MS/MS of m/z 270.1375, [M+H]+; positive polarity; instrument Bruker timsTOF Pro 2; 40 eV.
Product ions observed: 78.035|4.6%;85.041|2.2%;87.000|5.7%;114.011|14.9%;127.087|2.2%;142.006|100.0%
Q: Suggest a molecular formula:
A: C13H20ClN3O
Q: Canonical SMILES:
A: CCCN(C(=O)c1cc(Cl)cn1C)C1CCNC1
